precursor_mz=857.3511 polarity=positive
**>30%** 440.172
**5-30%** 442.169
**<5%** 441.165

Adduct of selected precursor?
[2M+Na]+
Empirical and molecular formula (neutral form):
C22H28ClN3O3
Unsaturation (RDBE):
10
Instrument:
Bruker timsTOF Pro 2
Which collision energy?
20/40/60 eV combined
CCS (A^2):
283.1
